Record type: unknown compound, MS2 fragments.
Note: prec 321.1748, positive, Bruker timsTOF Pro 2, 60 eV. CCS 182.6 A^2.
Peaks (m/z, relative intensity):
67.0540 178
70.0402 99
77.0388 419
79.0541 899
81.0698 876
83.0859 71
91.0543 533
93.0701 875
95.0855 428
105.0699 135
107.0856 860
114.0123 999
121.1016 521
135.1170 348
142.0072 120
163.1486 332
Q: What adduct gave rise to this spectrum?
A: [M+H]+
Q: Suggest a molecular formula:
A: C16H24N4OS
Q: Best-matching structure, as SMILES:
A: CC(NC(=O)CSc1nnc[nH]1)C12CC3CC(CC(C3)C1)C2
